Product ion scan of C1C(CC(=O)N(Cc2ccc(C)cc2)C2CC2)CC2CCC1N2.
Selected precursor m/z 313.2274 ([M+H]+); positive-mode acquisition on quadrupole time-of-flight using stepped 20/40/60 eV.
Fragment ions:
77.0393 (7) 79.0547 (9) 81.0704 (5) 93.0705 (5) 103.0548 (5) 105.0704 (74) 109.1019 (5) 124.1125 (6) 152.1078 (100) 162.1284 (18) 296.2015 (21) 313.2281 (80)
